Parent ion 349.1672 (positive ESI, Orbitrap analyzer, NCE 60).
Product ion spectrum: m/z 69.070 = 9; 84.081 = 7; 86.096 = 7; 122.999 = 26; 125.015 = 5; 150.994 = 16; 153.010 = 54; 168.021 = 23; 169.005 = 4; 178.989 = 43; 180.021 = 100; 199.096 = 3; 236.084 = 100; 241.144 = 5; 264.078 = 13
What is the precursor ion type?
[M+H]+
Neutral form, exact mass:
348.1605
Identify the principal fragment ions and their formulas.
236.084 C13H15ClNO+; 180.021 C9H7ClNO+; 153.010 C8H6ClO+
Determine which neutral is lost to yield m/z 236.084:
C6H11NO
Best-fit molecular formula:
C19H25ClN2O2
Sum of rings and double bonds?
8
Substructures:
amide, benzene ring, piperidine, aryl chloride
Structure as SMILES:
O=C(Cc1c(Cl)cccc1C(=O)N1CCCCC1)N1CCCCC1
